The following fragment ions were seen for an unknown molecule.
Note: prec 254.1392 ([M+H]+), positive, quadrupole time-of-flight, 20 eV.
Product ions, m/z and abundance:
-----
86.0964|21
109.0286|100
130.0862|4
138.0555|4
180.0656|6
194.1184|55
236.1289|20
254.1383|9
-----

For [M+H]+ the neutral molecule weighs 254.1392 - 1.0073 = 253.1319.
9 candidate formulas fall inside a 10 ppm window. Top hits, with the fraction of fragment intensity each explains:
C13H19NO4 +2.0 ppm, 100%
C10H20FNO5 -2.5 ppm, 47%
C11H21F2NOS +2.9 ppm, 22%
C8H20ClN5O2 +5.4 ppm, 50%
C7H20N5O3P +6.1 ppm, 50%
Scoring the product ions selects C13H19NO4 (mass error +2.0 ppm, RDBE 5).
Explained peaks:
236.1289 C13H18NO3+, loss of water (H2O)
194.1184 C11H16NO2+, loss of acetic acid (C2H4O2)
180.0656 C9H10NO3+, loss of C4H10O
138.0555 C7H8NO2+, loss of C6H12O2
130.0862 C6H12NO2+, loss of C7H8O2
109.0286 C6H5O2+, loss of C7H15NO2
86.0964 C5H12N+, loss of C8H8O4
Fragment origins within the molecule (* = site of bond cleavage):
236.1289 *C(=O)CCN(CC(C)C)C(=O)c1occc1C
194.1184 *CN(CC(C)C)C(=O)c1occc1C
180.0656 *C(=O)CCN(*)C(=O)c1occc1C
109.0286 *C(=O)c1occc1C
Compound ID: 3-[1-(3-methylfuran-2-yl)-N-(2-methylpropyl)formamido]propanoic acid; molecular formula C13H19NO4; SMILES Cc1ccoc1C(=O)N(CCC(=O)O)CC(C)C
